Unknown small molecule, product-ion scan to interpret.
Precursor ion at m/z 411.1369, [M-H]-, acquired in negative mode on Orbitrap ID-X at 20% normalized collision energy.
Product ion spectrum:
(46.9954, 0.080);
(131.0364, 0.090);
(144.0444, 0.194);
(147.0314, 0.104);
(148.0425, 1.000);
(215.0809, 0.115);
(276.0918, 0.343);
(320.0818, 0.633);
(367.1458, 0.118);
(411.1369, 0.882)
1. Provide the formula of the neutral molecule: C22H24N2O4S
2. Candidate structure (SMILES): C(CSC)C(NC(=O)Cn1ccc2cc(OCc3ccccc3)ccc21)C(=O)O
